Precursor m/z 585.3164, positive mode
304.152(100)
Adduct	[2M+Na]+
Formula	C15H23NO4
Fragments	304.152 C15H23NNaO4+
Rdbe	5
Instrument	Bruker timsTOF Pro 2
Collision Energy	20/40/60 eV combined
Ccs	233.2
